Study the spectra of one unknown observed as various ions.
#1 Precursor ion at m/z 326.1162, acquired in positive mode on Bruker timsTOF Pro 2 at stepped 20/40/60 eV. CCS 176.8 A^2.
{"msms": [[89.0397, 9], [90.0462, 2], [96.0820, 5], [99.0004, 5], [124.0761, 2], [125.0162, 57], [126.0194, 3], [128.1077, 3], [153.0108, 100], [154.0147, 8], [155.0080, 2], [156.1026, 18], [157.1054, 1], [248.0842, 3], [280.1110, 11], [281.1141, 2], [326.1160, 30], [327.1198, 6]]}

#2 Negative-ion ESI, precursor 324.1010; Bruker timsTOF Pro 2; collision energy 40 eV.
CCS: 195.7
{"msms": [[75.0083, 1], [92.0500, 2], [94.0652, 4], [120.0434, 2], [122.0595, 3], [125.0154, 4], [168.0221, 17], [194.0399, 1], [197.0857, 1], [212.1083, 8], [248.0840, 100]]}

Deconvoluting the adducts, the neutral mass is 325.1089 from 326.1162 as [M+H]+, 325.1083 from 324.1010 as [M-H]-.
Question: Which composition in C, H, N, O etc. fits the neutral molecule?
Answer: C16H20ClNO4
Question: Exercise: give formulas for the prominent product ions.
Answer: from the [M-H]- precursor, 248.0840 C14H15ClNO-; 212.1083 C14H14NO-; 168.0221 C8H7ClNO-; 125.0154 C7H6Cl-; 94.0652 C6H8N-
Question: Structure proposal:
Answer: COCC1(C(=O)O)CCN(C(=O)c2ccc(C)c(Cl)c2)CC1
